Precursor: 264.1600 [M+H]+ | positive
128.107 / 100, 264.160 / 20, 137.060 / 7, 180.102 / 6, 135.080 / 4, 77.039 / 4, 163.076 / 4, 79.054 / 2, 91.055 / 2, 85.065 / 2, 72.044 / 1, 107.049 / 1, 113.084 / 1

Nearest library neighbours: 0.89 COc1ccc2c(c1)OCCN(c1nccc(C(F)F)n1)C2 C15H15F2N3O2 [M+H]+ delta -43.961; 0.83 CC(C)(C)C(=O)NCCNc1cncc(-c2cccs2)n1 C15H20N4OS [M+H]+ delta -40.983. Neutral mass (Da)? 263.1521. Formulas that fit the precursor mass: C8H21N7OS (-0.4 ppm), C15H21NO3 (+2.2 ppm), C13H23F2NS (+3.0 ppm), C9H22N5O2P (+6.1 ppm), C13H18FN5 (-7.2 ppm); 8 CHNOPSFCl formulas within 10 ppm. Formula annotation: C15H21NO3. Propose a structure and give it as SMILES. COc1ccc2c(c1)OCCN(C(=O)C(C)(C)C)C2. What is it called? 1-(8-methoxy-2,3,4,5-tetrahydro-1,4-benzoxazepin-4-yl)-2,2-dimethylpropan-1-one. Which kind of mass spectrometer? Bruker timsTOF Pro 2. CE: 20/40/60 eV combined. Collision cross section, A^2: 156.6.
